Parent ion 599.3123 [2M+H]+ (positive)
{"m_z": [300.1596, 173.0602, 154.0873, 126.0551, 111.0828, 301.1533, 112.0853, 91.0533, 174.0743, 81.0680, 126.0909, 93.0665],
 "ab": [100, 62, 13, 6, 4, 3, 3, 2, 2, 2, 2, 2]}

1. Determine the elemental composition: C18H21NO3
2. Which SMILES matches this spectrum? Cc1cc2occ(C(=O)N3CCC4(CCOC4)C3)c2cc1C
3. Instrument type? Bruker timsTOF Pro 2
4. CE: 60 eV
5. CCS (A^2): 242.2
